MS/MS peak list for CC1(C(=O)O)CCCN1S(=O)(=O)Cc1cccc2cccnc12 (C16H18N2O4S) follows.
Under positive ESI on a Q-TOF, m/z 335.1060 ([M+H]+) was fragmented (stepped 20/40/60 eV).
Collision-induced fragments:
142.0659:100[C10H8N+] 206.0280:33[C10H8NO2S+] 115.0548:6 141.0579:6 116.0503:3
CCS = 169.2
